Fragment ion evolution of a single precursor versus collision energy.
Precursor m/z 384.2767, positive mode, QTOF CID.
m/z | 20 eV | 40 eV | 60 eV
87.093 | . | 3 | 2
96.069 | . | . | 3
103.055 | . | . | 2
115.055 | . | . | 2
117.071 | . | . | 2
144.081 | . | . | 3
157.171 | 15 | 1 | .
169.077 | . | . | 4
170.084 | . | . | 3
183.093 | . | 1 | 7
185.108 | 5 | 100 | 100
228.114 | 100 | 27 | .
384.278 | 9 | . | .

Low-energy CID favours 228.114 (C13H14N3O+), whereas high-energy CID favours 185.108 (C12H13N2+).
Which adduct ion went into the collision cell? [M+H]+. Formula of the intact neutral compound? C22H33N5O. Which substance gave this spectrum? N-[2-(1-methyl-1H-imidazol-2-yl)-1-phenylethyl]-4-(2-methylbutan-2-yl)piperazine-1-carboxamide. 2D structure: CCC(C)(C)N1CCN(C(=O)NC(Cc2nccn2C)c2ccccc2)CC1.
